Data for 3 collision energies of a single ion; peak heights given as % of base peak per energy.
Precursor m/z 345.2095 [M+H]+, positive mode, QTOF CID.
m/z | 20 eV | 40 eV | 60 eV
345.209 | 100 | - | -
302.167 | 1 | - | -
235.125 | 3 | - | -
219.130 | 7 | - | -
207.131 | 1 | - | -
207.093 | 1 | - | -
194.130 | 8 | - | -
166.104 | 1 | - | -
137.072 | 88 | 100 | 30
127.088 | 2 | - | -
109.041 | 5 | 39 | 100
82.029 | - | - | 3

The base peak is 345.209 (C19H26FN4O+) when the collision energy is low and 109.041 (C5H5N2O+) when it is high.
FRAGMENTS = 137.072 C7H9N2O+, 109.041 C5H5N2O+
FORMULA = C19H25FN4O
NAME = 1-(1-ethyl-5-methyl-1H-pyrazole-4-carbonyl)-4-[(4-fluorophenyl)methyl]-1,4-diazepane
SMILES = CCn1ncc(C(=O)N2CCCN(Cc3ccc(F)cc3)CC2)c1C
